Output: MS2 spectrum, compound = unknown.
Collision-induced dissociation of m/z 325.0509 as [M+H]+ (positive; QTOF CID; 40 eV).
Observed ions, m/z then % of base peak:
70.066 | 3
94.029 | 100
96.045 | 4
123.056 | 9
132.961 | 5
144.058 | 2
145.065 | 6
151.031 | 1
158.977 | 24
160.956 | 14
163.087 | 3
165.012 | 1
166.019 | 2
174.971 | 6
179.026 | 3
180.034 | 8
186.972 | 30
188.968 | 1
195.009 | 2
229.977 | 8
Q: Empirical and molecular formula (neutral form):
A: C15H14Cl2N2O2
Q: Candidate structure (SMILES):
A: O=C(c1cc[nH]c1)N1CCC(Oc2ccc(Cl)c(Cl)c2)C1
